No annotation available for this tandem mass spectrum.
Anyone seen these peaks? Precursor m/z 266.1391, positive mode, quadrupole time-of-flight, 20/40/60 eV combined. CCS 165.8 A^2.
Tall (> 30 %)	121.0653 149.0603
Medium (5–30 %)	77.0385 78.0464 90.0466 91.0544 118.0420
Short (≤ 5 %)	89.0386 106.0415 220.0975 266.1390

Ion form [M+H]+; neutral M computed as 266.1391 - 1.0073 = 265.1318.
12 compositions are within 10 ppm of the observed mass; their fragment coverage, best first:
C14H19NO4 +1.6 ppm, 100%
C7H16FN7O3 +7.4 ppm, 90%
C8H20N5O3P +5.5 ppm, 58%
Taking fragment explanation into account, C14H19NO4 ranks highest (+1.6 ppm; RDBE 6).
Fragment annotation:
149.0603 C9H9O2+, loss of C5H11NO2
121.0653 C8H9O+, loss of C6H11NO3
118.0420 C8H6O+, loss of C6H14NO3
91.0544 C7H7+, loss of C7H13NO4; benzyl/tropylium
90.0466 C7H6+, loss of C7H14NO4
78.0464 C6H6+, loss of C8H14NO4
77.0385 C6H5+, loss of C8H15NO4; phenyl
Cleavage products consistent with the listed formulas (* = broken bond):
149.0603 *Cc1ccc(C(=O)OC)cc1
121.0653 *Cc1ccc(C(*)=O)cc1
118.0420 *Cc1ccc(C(*)=O)cc1
91.0544 *Cc1ccc(*)cc1
Result: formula C14H19NO4, SMILES CCOCC(=O)N(C)Cc1ccc(C(=O)OC)cc1
